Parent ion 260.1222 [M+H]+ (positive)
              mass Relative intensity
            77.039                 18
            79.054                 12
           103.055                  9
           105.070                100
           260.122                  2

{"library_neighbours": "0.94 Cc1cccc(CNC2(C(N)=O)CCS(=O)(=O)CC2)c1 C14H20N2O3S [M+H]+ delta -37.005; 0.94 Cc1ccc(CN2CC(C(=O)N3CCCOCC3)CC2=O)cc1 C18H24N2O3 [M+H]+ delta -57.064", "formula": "C14H17N3S", "fragments": "105.070 C8H9+; 103.055 C8H7+; 79.054 C6H7+; 77.039 C6H5+", "smiles": "C=CCn1c(C)nnc1SCc1ccccc1C", "instrument": "Bruker timsTOF Pro 2", "collision_energy": "stepped 20/40/60 eV", "ccs": "155.2"}
